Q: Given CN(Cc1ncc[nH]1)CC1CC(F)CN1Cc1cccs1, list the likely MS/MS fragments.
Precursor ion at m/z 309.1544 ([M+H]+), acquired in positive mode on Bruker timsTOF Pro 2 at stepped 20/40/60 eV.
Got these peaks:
Peak | Peak m/z | rel. int.
1 | 97.0109 | 100
2 | 99.0073 | 5
3 | 102.0715 | 3
4 | 154.0690 | 2
5 | 198.0753 | 43
6 | 200.0714 | 2
7 | 229.1174 | 2
8 | 241.1171 | 3
9 | 309.1550 | 23
Collision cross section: 164.1
